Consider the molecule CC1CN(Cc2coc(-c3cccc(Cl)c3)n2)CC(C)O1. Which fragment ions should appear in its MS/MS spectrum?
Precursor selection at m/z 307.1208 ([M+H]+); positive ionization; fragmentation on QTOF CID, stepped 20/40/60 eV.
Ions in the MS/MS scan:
```text
307.1210 | 0.79 C16H20ClN2O2+
249.0795 | 0.02 C13H14ClN2O+
192.0215 | 0.44 C10H7ClNO+
164.0267 | 0.25 C9H7ClN+
137.0161 | 1.00
128.1074 | 0.02 C7H14NO+
102.0469 | 0.24
101.0393 | 0.17
75.0238 | 0.02 C6H3+
```
CCS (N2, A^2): 174.9
